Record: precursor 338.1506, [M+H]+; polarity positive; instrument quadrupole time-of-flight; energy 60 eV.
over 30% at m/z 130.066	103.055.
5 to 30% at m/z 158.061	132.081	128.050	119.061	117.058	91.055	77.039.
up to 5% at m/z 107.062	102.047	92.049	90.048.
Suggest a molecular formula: C19H19N3O3
Give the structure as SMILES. COCC(=O)Nc1ccc(NC(=O)c2cccc3c2ccn3C)cc1
